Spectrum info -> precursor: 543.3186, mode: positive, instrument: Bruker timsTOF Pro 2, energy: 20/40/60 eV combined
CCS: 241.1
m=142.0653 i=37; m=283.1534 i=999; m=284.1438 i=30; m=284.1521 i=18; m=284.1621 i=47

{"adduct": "[2M+Na]+", "neutral_mass": "260.1637", "formula": "C14H20N4O", "smiles": "N12CCCC1CN(C(=O)c1cccc(N)n1)C(C)C2", "name": "6-{3-methyl-octahydropyrrolo[1,2-a]pyrazine-2-carbonyl}pyridin-2-amine"}
